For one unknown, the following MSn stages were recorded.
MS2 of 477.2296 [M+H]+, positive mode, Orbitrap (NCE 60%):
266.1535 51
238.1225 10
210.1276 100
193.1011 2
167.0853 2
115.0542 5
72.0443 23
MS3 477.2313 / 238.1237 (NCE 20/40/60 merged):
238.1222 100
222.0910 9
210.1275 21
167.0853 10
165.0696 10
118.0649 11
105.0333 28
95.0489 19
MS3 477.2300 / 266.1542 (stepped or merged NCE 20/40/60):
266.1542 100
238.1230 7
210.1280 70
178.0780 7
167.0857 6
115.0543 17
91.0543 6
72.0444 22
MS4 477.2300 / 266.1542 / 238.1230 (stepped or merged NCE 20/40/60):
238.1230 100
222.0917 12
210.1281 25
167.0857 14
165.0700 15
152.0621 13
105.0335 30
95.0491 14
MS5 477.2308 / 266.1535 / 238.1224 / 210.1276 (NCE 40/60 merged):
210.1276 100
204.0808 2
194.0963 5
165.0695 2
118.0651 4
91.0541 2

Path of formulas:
C29H34ClN2O2+, minus C13H18ClNO gives C16H16NO+
C29H34ClN2O2+, minus C11H14ClNO gives C18H20NO+, minus C2H4 gives C16H16NO+, minus CO gives C15H16N+
Elemental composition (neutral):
C29H33ClN2O2
Exam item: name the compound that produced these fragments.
loperamide
Canonical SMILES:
CN(C)C(=O)C(CCN1CCC(O)(c2ccc(Cl)cc2)CC1)(c1ccccc1)c1ccccc1
